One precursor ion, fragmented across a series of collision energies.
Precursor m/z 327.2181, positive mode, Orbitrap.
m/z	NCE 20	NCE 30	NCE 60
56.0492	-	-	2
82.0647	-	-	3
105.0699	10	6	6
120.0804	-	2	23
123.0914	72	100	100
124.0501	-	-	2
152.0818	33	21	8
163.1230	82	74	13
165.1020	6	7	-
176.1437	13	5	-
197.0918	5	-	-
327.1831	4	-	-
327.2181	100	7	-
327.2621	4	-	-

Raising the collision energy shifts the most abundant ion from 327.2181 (C19H27N4O+) to 123.0914 (C7H11N2+).
1. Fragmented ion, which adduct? [M+H]+
2. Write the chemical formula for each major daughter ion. 163.1230 C10H15N2+, 123.0914 C7H11N2+, 120.0804 C8H10N+, 105.0699 C8H9+
3. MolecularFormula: C19H26N4O
4. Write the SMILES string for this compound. Cc1n[nH]c(C)c1C(C)CC(=O)N1CCN(c2ccccc2)CC1
